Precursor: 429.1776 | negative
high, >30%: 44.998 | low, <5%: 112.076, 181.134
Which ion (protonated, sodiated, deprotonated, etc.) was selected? [M+HCOO]-. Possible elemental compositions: C20H24N4O4 (-0.9 ppm), C16H28F3N2O3P (+1.1 ppm), C15H25ClN8O2 (+1.3 ppm), C20H27ClF2N2O (+3.6 ppm); 40 CHNOPSFCl formulas within 5 ppm. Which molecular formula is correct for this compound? C20H24N4O4. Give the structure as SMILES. O=C(NCC1CC1)C1CCCN(C(=O)Cn2nc(-c3ccccc3)oc2=O)C1. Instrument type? Orbitrap ID-X. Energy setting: NCE 60%.
